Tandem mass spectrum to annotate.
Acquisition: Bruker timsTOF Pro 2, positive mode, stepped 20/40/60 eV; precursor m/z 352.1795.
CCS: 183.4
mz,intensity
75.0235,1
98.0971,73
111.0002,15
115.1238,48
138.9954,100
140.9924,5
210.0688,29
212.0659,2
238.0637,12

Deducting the [M+H]+ adduct from the precursor gives 352.1795 - 1.0073 = 351.1722 Da.
How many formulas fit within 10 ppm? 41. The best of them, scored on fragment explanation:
C13H23F2N5O4 +1.2 ppm, 97%
C16H25N5O2S -1.9 ppm, 98%
C18H26ClN3O2 +2.5 ppm, 97%
C14H24F3N5S +5.0 ppm, 100%
Fragment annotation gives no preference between C18H26ClN3O2 and C14H24F3N5S; C18H26ClN3O2 is the formula (+2.5 ppm, RDBE 7).
Formulas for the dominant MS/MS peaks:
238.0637 C12H13ClNO2+, loss of C6H14N2
210.0688 C11H13ClNO+, loss of C7H14N2O
138.9954 C7H4ClO+, loss of C11H23N3O
115.1238 C6H15N2+, loss of C12H12ClNO2
111.0002 C6H4Cl+, loss of C12H23N3O2
98.0971 C6H12N+, loss of C12H15ClN2O2
Fragment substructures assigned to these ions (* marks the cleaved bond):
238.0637 *C(=O)C(NC(=O)c1ccccc1Cl)C(C)C
210.0688 *C(NC(=O)c1ccccc1Cl)C(C)C
138.9954 *C(=O)c1ccccc1Cl
115.1238 *N1CCC(CN)CC1
So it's CC(C)C(NC(=O)c1ccccc1Cl)C(=O)N1CCC(CN)CC1, which fits C18H26ClN3O2.
